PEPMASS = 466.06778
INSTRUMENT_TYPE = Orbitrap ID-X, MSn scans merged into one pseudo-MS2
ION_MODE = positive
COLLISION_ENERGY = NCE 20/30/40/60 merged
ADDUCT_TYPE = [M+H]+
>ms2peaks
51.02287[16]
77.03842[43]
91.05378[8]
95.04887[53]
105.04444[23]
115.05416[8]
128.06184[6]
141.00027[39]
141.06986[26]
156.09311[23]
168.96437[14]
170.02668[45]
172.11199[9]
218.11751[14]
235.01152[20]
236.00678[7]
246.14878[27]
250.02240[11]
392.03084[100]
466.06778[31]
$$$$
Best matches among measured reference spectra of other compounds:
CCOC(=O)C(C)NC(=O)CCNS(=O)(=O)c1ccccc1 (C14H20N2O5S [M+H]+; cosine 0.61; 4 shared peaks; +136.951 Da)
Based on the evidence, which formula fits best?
C21H24BrNO4S
Key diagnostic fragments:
77.03842 = phenyl
Which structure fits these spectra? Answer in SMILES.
c1cccc(CC2(C(=O)OCC)CCN(S(=O)(=O)c3ccccc3)CC2)c1Br
